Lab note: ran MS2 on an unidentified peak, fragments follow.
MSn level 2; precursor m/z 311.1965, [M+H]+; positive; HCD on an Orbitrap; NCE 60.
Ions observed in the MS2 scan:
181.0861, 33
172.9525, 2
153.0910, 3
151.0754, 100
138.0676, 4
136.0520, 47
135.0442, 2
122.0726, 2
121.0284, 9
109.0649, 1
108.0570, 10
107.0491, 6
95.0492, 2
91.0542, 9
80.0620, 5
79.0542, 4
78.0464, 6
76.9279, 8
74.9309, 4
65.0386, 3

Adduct [M+H]+ -> M = 311.1965 - 1.0073 = 310.1892 Da
A 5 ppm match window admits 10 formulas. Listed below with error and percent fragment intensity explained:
C16H26N2O4 -0.1 ppm, 95%
C10H27N6O3P +3.2 ppm, 20%
C9H23FN8O3 +4.9 ppm, 41%
Final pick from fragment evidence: C16H26N2O4, at -0.1 ppm, RDBE 5.
Candidate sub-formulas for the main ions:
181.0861 C10H13O3+, loss of C6H14N2O
151.0754 C9H11O2+, loss of C7H16N2O2
136.0520 C8H8O2+, loss of C8H19N2O2
108.0570 C7H8O+, loss of C9H19N2O3
91.0542 C7H7+, loss of C9H20N2O4; benzyl/tropylium
Fragment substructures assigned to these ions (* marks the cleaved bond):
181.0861 *Cc1cc(OC)c(OC)cc1OC
Record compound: 2-(morpholin-4-yl)-N-(2,4,5-trimethoxybenzyl)ethanamine [C16H26N2O4] COc1cc(OC)c(OC)cc1CNCCN1CCOCC1
